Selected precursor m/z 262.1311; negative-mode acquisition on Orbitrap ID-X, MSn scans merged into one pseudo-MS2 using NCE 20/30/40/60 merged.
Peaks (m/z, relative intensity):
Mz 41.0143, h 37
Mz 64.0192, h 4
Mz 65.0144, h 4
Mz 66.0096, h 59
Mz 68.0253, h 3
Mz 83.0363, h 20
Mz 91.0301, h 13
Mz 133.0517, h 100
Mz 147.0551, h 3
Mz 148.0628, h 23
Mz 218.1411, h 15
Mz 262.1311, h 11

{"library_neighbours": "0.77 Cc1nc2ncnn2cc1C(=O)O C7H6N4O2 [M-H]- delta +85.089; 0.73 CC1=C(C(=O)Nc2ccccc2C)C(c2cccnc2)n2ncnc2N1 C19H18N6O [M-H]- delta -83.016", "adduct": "[M-H]-", "formula": "C12H17N5O2", "smiles": "CCCCC(Nc1cc(C)nc2ncnn12)C(=O)O"}
